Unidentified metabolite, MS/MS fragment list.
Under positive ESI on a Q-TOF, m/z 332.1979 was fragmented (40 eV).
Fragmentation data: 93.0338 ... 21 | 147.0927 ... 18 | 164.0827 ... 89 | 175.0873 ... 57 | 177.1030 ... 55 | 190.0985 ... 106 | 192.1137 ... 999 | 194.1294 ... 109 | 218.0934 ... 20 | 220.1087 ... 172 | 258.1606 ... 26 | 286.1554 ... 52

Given [M+H]+, one obtains M = 332.1979 - 1.0073 = 331.1906 Da.
A 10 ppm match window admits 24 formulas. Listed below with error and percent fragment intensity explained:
C11H25N9OS +1.0 ppm, 91%
C16H30NO4P -1.9 ppm, 100%
C17H30ClNO3 -2.4 ppm, 99%
C18H25N3O3 +3.1 ppm, 100%
C14H29F3NO2P +5.5 ppm, 97%
Fragment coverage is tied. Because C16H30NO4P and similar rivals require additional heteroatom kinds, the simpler C18H25N3O3 is chosen (+3.1 ppm; RDBE 8).
Explaining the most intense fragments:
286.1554 C16H20N3O2+, loss of ethanol (C2H6O)
220.1087 C11H14N3O2+, loss of C7H12O
194.1294 C10H16N3O+, loss of C8H10O2
192.1137 C10H14N3O+, loss of C8H12O2
190.0985 C10H12N3O+, loss of C8H14O2
177.1030 C10H13N2O+, loss of C8H13NO2
175.0873 C10H11N2O+, loss of C8H15NO2
Structural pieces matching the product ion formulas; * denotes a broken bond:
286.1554 *C(=O)c1[nH]c(C2CCN(C(=O)C3CC=CC3)CC2)nc1C
The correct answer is ethyl 2-[1-(cyclopent-3-ene-1-carbonyl)piperidin-4-yl]-4-methyl-1H-imidazole-5-carboxylate, C18H25N3O3, SMILES CCOC(=O)c1[nH]c(C2CCN(C(=O)C3CC=CC3)CC2)nc1C.
